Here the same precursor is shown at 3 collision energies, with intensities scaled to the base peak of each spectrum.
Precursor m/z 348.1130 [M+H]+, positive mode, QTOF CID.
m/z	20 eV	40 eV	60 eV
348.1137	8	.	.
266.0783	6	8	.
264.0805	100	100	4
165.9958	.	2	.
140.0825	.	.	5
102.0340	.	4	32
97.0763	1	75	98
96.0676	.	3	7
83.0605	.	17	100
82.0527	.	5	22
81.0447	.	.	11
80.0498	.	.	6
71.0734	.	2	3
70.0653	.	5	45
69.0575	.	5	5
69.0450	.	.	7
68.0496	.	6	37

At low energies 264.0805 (C12H14N3O2S+) dominates the spectrum; 83.0605 (C4H7N2+) does so at high energies.
Fragments	264.0805 C12H14N3O2S+, 102.0340 C7H4N+, 97.0763 C5H9N2+, 83.0605 C4H7N2+, 82.0527 C4H6N2+, 81.0447 C4H5N2+, 70.0653 C4H8N+, 68.0496 C4H6N+
Formula	C15H17N5O3S
Name	4-({4-[(5-methyl-1,2,4-oxadiazol-3-yl)methyl]piperazin-1-yl}sulfonyl)benzonitrile
Smiles	Cc1nc(CN2CCN(S(=O)(=O)c3ccc(C#N)cc3)CC2)no1
